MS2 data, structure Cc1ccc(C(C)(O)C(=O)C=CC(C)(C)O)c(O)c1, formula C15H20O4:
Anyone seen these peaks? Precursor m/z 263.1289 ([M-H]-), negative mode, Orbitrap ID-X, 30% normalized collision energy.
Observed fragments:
large, above 30% of base peak: m/z 59.0138 107.0503 [C7H7O-]
medium, 5-30%: m/z 109.0660 [C7H9O-] 135.0453 [C8H7O2-] 145.0661 [C10H9O-] 149.0610 [C9H9O2-] 151.0402 175.0764 [C11H11O2-] 201.0918 [C13H13O2-] 203.1076 [C13H15O2-] 221.1179 [C13H17O3-] 263.1278 [C15H19O4-]
